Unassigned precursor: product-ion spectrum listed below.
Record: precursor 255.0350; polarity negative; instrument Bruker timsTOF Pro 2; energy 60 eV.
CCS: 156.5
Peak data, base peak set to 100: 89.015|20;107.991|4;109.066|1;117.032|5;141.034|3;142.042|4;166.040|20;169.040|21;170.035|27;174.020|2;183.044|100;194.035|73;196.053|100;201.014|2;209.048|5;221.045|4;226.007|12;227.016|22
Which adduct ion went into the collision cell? [M-H]-. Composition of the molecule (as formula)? C12H8N4OS. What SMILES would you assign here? O=c1[nH]c(C=Cc2cncs2)nc2cnccc12. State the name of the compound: 2-[2-(1,3-thiazol-5-yl)ethenyl]-3H,4H-pyrido[3,4-d]pyrimidin-4-one.
